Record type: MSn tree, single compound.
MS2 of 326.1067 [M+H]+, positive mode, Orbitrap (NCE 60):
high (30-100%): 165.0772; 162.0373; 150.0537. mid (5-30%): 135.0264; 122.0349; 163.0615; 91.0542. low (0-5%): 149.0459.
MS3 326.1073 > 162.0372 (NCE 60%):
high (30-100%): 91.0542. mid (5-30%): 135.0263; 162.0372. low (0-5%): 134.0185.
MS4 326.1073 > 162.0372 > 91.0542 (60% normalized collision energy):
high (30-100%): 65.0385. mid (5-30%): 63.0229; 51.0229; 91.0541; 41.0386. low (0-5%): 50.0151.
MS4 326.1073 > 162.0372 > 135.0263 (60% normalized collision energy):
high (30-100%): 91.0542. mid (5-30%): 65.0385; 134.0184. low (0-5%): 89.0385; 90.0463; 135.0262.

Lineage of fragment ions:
C16H16N5OS+ -(C7H8N4O)-> C9H8NS+ -(CHN)-> C8H7S+
1. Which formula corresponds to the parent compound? C16H15N5OS
2. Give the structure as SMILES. CN(C)c1ncc(NC(=O)c2nc(-c3ccccc3)cs2)cn1
